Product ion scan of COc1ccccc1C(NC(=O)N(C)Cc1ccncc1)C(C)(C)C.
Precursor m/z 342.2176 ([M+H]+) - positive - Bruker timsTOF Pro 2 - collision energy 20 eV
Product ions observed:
- ABUNDANT, over 30%: 166.098,177.128,342.218
- LESS ABUNDANT, 5 to 30%: 121.065,135.081,165.090
CCS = 188.5
